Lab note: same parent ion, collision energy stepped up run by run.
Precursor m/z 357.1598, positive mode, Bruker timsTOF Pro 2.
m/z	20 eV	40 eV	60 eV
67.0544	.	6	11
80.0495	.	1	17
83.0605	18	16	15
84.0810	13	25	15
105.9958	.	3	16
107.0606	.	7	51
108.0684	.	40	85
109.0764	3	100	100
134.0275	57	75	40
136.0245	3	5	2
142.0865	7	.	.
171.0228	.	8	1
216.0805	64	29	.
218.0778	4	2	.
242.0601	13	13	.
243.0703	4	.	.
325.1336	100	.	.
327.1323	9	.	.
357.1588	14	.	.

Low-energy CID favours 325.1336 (C14H21N4O3S+), whereas high-energy CID favours 109.0764 (C6H9N2+).
Ionization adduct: [M+H]+. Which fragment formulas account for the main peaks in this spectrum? 325.1336 C14H21N4O3S+; 242.0601 C9H12N3O3S+; 216.0805 C8H14N3O2S+; 134.0275 C4H8NO2S+; 109.0764 C6H9N2+; 108.0684 C6H8N2+; 107.0606 C6H7N2+; 105.9958 C2H4NO2S+. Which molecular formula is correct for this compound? C15H24N4O4S. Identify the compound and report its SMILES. COC1(CNC(=O)N2CCS(=O)(=O)CC2c2cnn(C)c2)CCC1.
